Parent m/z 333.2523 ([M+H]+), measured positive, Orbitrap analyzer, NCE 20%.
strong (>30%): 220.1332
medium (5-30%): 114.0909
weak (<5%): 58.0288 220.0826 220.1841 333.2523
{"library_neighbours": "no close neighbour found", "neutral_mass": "332.2464", "formula": "C20H32N2O2", "groups": "amide, secondary amine, benzene ring", "name": "N-tert-butyl-2-{4-[(cycloheptylamino)methyl]phenoxy}acetamide", "smiles": "CC(C)(C)NC(=O)COc1ccc(CNC2CCCCCC2)cc1"}
